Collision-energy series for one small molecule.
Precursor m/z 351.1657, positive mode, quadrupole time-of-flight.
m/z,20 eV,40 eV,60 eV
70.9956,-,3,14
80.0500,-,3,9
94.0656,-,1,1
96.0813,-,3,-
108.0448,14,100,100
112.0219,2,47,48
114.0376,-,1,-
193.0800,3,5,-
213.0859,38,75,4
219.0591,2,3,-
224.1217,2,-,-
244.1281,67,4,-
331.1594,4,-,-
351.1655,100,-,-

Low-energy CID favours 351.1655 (C17H24FN4OS+), whereas high-energy CID favours 108.0448 (C6H6NO+).
1. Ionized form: [M+H]+
2. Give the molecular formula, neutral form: C17H23FN4OS
3. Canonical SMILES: Cc1nc(CN2CC(F)CC2CN(C)C(=O)c2cc[nH]c2C)cs1
